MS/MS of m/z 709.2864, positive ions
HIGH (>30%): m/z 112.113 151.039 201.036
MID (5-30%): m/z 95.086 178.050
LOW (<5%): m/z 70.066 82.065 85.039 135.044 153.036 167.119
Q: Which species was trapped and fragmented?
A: [2M+H]+
Q: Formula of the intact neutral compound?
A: C17H20F2N2O4
Q: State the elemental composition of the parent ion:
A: C34H41F4N4O8+
Q: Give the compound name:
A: 3-({[1,1'-bi(cyclopropane)]-1-yl}methyl)-1-{[6-(difluoromethoxy)-1,3-dioxaindan-5-yl]methyl}urea
Q: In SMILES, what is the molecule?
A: O=C(NCc1cc2c(cc1OC(F)F)OCO2)NCC1(C2CC2)CC1
Q: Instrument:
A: Bruker timsTOF Pro 2
Q: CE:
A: 60 eV
Q: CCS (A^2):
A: 257.3
